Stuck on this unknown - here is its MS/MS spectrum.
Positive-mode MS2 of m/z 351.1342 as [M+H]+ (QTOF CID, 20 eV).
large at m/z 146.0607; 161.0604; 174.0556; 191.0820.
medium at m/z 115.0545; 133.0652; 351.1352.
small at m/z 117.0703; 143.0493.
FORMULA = C20H18N2O4
SMILES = C(C(=O)NC1CC(C(=O)O)c2ccccc21)N1Cc2ccccc2C1=O
NAME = 3-[2-(1-oxo-2,3-dihydro-1H-isoindol-2-yl)acetamido]-2,3-dihydro-1H-indene-1-carboxylic acid
